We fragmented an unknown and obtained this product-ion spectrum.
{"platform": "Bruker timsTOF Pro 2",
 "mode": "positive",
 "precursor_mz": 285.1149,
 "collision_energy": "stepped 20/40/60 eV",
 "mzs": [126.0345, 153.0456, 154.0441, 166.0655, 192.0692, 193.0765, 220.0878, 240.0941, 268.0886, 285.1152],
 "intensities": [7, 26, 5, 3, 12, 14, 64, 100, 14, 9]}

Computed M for [M+H]+: 285.1149 - 1.0073 = 284.1076
31 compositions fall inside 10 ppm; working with C15H13FN4O (+1.0 ppm; RDBE 11).
Explaining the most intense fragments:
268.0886 C15H11FN3O+, loss of ammonia (H3N)
240.0941 C14H11FN3+, loss of formamide (or NH3 + CO) (CH3NO)
193.0765 C13H9N2+, loss of C2H5FN2O
The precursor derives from (2S,4R)-1-(4-cyanoquinolin-2-yl)-4-fluoropyrrolidine-2-carboxamide (C15H13FN4O), SMILES N#Cc1cc(N2CC(F)CC2C(N)=O)nc2ccccc12.
